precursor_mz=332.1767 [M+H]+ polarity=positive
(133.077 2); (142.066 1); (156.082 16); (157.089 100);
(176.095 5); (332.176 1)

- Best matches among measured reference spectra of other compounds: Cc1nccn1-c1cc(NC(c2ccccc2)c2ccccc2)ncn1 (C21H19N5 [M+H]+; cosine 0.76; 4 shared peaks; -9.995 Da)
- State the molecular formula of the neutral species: C21H21N3O
- Precursor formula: C21H22N3O+
- Molecular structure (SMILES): c1cc(CNc2ccc3c(c2)CCC(=O)N3C)cc2ccc(C)nc12
- Which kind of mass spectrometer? Bruker timsTOF Pro 2
- Which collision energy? 40 eV
- Collision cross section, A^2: 192.2
